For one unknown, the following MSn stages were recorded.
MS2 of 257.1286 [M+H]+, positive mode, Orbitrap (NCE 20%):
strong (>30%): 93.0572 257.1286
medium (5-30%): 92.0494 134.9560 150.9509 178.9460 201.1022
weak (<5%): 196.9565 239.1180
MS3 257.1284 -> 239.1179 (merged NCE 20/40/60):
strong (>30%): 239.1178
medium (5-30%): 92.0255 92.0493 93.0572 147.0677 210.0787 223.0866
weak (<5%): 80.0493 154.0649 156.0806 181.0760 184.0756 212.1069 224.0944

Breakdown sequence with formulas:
C15H17N2O2+ -(H2O)-> C15H15N2O+
formula: C15H16N2O2
smiles: CCC(=O)Nc1cccc(OCc2cccnc2)c1
